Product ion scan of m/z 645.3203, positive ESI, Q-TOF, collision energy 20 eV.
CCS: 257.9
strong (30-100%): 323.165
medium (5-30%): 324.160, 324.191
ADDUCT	[2M+H]+
FORMULA	C14H22N6OS
FRAGMENTS	323.165 C14H23N6OS+
